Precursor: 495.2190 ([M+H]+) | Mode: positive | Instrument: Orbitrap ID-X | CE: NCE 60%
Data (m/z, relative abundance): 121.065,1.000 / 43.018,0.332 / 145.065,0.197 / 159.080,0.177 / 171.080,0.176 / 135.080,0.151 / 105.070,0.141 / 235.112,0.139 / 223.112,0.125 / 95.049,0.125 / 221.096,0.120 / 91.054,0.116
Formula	C26H32F2O7
Smiles	CC(=O)OCC(=O)C12OC(C)(C)OC1CC1C3CC(F)C4=CC(=O)C=CC4(C)C3(F)C(O)CC12C
Name	fluocinonide
